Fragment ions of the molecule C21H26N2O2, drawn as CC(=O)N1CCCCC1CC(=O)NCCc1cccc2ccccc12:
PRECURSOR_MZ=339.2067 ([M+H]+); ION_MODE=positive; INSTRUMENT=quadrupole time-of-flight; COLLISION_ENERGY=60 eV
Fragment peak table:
{84.082, 100} C5H10N+,{126.092, 10} C7H12NO+,{155.086, 9} C12H11+,{153.071, 3} C12H9+
CCS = 176.1
